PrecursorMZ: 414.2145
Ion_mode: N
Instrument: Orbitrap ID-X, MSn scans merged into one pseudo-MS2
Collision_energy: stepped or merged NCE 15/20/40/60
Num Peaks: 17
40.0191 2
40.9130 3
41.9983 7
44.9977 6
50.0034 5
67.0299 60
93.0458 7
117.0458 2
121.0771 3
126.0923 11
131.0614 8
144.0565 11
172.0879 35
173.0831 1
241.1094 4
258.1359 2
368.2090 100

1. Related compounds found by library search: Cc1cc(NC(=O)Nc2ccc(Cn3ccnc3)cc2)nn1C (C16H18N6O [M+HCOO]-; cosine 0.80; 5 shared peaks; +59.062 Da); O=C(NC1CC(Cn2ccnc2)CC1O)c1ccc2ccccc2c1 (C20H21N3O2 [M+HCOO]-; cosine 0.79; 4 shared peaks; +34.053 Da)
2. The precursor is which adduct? [M+HCOO]-
3. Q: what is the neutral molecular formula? C20H27N5O2
4. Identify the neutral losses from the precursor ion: CH2O2 (formic acid from the adduct) to 368.2090
5. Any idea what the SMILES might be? CC(CC(=O)NCc1cccnc1-n1ccnc1)NC(=O)C1CCCCC1
